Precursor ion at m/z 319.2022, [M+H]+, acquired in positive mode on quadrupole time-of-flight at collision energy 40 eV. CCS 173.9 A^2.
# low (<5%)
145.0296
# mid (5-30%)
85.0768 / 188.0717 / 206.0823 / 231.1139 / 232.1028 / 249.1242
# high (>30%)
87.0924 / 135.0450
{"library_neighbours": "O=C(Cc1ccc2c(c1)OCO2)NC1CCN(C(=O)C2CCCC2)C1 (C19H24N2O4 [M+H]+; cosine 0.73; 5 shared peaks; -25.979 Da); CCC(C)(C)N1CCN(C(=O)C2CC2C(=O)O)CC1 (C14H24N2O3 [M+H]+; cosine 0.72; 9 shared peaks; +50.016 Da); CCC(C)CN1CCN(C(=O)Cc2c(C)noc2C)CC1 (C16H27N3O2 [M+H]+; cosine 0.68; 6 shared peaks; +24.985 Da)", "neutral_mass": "318.1943", "candidate_formulas": "C18H26N2O3 (+1.8 ppm), C8H24F2N8O3 (+3.1 ppm), C17H31ClO3 (-3.9 ppm), C15H30N2O3S (-8.8 ppm); 17 CHNOPSFCl formulas within 10 ppm", "formula": "C18H26N2O3", "fragments": "249.1242 C13H17N2O3+; 231.1139 C13H15N2O2+; 206.0823 C11H12NO3+; 188.0717 C11H10NO2+; 135.0450 C8H7O2+; 87.0924 C4H11N2+; 85.0768 C4H9N2+", "smiles": "CCC(C)(C)N1CCN(C(=O)Cc2cccc(C(=O)O)c2)CC1"}
